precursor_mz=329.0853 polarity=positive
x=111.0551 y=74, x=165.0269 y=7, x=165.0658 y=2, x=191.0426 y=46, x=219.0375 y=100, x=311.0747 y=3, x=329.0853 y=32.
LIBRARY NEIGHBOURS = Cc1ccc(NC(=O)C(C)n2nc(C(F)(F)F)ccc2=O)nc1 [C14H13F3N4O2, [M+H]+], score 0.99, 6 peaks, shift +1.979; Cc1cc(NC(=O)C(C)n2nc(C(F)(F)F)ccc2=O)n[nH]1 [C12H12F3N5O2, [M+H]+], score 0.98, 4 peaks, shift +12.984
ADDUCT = [M+H]+
FORMULA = C13H11F3N4O3
FRAGMENTS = 311.0747 C13H10F3N4O2+; 219.0375 C8H6F3N2O2+; 191.0426 C7H6F3N2O+; 165.0269 C5H4F3N2O+; 111.0551 C5H7N2O+
RDBE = 9
SMILES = CC(C(=O)Nc1ncccc1O)n1nc(C(F)(F)F)ccc1=O
INSTRUMENT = Orbitrap ID-X
COLLISION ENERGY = NCE 20%
